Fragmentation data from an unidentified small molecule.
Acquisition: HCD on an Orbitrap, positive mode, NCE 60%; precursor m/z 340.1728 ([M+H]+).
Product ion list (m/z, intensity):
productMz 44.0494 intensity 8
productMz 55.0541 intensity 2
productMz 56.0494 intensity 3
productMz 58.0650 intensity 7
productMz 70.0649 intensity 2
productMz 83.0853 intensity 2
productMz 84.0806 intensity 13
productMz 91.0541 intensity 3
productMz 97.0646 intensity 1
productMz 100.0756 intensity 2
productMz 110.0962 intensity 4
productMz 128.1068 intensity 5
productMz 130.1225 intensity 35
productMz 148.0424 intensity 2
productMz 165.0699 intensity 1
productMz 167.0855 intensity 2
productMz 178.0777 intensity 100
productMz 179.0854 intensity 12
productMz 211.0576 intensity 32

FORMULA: C21H25NOS
SMILES: CN1CCCC(OC2c3ccccc3CSc3ccccc32)CC1
NAME: 4-(6,11-dihydrodibenzo[b,e]thiepin-11-yloxy)-1-methylazepane
